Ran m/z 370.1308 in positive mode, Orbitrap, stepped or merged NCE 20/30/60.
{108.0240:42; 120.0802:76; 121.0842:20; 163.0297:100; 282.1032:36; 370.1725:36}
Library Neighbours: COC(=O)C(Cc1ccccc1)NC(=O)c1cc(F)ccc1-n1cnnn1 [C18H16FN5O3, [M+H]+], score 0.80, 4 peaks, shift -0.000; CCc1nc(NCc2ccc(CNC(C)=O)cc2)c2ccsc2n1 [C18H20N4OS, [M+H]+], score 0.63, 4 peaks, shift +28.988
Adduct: [M+H]+
Neutral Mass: 369.1237
Formula: C18H16FN5O3
Rdbe: 13
Smiles: COC(=O)C(Cc1ccccc1)NC(=O)c1ccc(F)cc1-n1cnnn1
